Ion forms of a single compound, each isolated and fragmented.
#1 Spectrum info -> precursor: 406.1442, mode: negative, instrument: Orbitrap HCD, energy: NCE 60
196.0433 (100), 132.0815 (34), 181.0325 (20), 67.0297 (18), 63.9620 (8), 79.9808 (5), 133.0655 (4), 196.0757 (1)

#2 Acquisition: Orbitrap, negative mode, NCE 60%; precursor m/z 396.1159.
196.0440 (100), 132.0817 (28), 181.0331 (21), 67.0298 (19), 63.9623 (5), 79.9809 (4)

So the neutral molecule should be 361.1460 from 406.1442 as [M+HCOO]-, 361.1465 from 396.1159 as [M+Cl]-.
MolecularFormula:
C18H23N3O3S
Which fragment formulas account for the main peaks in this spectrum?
from the [M+Cl]- precursor, 196.0440 C9H10NO2S-, 181.0331 C9H9O2S-, 132.0817 C9H10N-, 67.0298 C3H3N2-, 63.9623 O2S-
Write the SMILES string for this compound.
C1CC1c1cccc(S(=O)(=O)NC2CC(Cn3cccn3)CC2O)c1
